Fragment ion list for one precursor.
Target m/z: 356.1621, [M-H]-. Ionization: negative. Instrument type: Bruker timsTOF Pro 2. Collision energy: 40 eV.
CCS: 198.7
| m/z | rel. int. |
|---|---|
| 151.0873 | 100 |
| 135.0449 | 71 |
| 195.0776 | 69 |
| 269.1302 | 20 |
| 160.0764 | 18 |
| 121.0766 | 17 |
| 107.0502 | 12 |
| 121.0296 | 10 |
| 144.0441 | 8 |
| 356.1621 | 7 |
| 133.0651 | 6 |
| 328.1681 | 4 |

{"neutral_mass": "357.1689", "formula": "C19H23N3O4", "rdbe": "10", "groups": "amide, phenol, benzene ring, morpholine, pyrazole", "smiles": "Cn1cc(C(=O)N2CCOC(c3cccc(O)c3)C2)c(C2CCOC2)n1"}
